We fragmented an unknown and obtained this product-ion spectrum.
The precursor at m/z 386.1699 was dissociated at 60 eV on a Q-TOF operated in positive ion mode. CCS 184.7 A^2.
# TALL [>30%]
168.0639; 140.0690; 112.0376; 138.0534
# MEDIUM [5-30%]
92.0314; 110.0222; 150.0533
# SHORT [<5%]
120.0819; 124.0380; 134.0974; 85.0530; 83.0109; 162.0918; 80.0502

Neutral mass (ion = [M+H]+): 386.1699 - 1.0073 = 385.1626 Da.
86 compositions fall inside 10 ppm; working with C18H22F3N3O3 (+3.4 ppm; RDBE 8).
Peak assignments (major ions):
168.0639 C6H9F3NO+, loss of C12H14N2O2
150.0533 C6H7F3N+, loss of C12H16N2O3
140.0690 C5H9F3N+, loss of C13H14N2O3
138.0534 C5H7F3N+, loss of C13H16N2O3
112.0376 C3H5F3N+, loss of C15H18N2O3
110.0222 C3H3F3N+, loss of C15H20N2O3
92.0314 C3H4F2N+, loss of C15H19FN2O3
These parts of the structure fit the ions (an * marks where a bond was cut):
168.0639 *C1COCCN1CC(F)(F)F
112.0376 *CN(*)CC(F)(F)F
110.0222 *CN(*)CC(F)(F)F
The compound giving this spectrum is 1-(4-methylphenyl)-4-[4-(2,2,2-trifluoroethyl)morpholine-3-carbonyl]piperazin-2-one, C18H22F3N3O3, SMILES Cc1ccc(N2CCN(C(=O)C3COCCN3CC(F)(F)F)CC2=O)cc1.
